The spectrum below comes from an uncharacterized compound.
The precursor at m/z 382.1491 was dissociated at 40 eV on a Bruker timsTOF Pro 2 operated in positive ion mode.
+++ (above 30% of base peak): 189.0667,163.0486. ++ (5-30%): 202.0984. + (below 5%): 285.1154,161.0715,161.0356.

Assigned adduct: [M+H]+. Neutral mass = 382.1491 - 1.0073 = 381.1418 Da.
Formula: C17H18F3N5O2, +1.5 ppm, RDBE 10 (one of 96 candidates at 10 ppm).
Here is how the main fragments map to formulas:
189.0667 C10H9N2O2+, loss of C7H10F3N3
163.0486 C6H6F3N2+, loss of C11H13N3O2
161.0356 C8H5N2O2+, loss of C9H14F3N3
Pieces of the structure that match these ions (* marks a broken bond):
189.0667 *C(=O)c1ccc2c(c1)[nH]c(=O)n2CC
163.0486 *Cc1cn(C)nc1C(F)(F)F
161.0356 *C(=O)c1ccc2c(c1)[nH]c(=O)n2*
The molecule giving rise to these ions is CCn1c(=O)[nH]c2cc(C(=O)N(C)Cc3cn(C)nc3C(F)(F)F)ccc21 (C17H18F3N5O2).
